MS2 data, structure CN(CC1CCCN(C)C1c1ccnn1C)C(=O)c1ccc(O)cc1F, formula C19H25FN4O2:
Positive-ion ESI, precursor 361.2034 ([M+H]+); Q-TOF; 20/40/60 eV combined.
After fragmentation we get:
INTENSE [30-100%]: [139.019 [C7H4FO2+]	361.199]
MODERATE [5-30%]: [96.082 [C6H10N+]	110.096 [C7H12N+]	134.082	161.118	261.102	330.164 [C18H21FN3O2+]]
FAINT [0-5%]: [170.064	192.150]
CCS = 204.2
